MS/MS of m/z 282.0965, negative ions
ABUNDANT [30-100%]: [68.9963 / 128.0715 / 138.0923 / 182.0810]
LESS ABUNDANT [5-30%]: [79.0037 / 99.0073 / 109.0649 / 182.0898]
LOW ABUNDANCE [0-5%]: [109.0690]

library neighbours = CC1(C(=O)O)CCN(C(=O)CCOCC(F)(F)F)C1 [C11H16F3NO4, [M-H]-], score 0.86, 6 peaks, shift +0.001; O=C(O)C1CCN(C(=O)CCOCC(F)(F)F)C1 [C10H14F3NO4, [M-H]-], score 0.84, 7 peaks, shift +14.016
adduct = [M-H]-
candidate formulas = C9H19ClFN5S (+1.4 ppm), C14H18FNO2S (-1.6 ppm), C11H16F3NO4 (+2.2 ppm), C11H17ClF3N3 (-8.9 ppm); 23 CHNOPSFCl formulas within 10 ppm
formula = C11H16F3NO4
fragments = 182.0810 C7H11F3NO-, 138.0923 C8H12NO-, 128.0715 C6H10NO2-, 99.0073 C2H2F3O-, 68.9963 CF3-
smiles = C1CN(C(=O)CCOCC(F)(F)F)CCC1C(=O)O
instrument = Bruker timsTOF Pro 2
collision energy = 40 eV
ccs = 166.8
